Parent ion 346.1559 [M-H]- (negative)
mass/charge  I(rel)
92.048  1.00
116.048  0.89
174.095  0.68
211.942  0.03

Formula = C21H21N3O2
Rdbe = 13
Smiles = c1ccccc1NC(=O)C1CCCN(C(=O)c2cc3ccccn3c2)C1
Instrument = Bruker timsTOF Pro 2
Collision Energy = 40 eV
Ccs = 209.3
